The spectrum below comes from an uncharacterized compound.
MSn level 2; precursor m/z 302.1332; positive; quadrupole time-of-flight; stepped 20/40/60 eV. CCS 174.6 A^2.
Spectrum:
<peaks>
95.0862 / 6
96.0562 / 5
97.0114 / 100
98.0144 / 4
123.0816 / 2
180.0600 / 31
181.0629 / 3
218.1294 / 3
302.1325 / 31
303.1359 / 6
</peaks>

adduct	[M+H]+
formula	C16H19N3OS
smiles	O=C(Nc1ccnn1Cc1ccsc1)C1CC2CCC1C2
